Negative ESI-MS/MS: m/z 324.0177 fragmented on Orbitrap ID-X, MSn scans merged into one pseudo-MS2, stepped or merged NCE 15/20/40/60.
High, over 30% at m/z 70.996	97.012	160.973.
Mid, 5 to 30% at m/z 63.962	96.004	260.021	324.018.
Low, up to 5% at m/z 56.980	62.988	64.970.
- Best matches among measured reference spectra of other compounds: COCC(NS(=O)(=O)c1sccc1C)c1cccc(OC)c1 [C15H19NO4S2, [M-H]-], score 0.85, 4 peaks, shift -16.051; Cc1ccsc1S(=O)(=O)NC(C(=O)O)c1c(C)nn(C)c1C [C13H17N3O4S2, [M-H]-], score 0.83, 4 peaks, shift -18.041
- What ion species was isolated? [M-H]-
- Determine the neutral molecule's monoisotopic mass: 325.0254
- Best-fit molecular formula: C11H13F2NO4S2
- Write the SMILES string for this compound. Cc1ccsc1S(=O)(=O)N1CCC(C(=O)O)C(F)(F)C1
